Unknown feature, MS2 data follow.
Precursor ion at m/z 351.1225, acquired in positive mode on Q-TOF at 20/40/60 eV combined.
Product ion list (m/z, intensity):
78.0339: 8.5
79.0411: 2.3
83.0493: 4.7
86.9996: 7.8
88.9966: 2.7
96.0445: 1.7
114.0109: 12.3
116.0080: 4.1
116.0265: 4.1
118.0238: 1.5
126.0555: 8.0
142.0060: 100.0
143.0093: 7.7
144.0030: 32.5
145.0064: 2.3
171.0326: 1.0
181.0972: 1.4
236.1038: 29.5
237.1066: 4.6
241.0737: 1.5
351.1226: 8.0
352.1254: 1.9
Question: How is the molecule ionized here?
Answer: [M+H]+
Question: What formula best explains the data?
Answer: C16H19ClN4O3
Question: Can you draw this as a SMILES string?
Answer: c1(C2CC2)noc(C2OCCC2CNC(=O)c2cc(Cl)cn2C)n1
